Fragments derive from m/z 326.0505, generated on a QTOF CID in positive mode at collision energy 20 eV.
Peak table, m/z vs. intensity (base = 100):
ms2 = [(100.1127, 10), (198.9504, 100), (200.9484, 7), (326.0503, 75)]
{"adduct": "[M+H]+", "formula": "C13H16BrN3O2", "fragments": "198.9504 C6H4BrN2O+, 100.1127 C6H14N+", "smiles": "CC1CCC(C)N1C(=O)C(=O)Nc1cncc(Br)c1"}
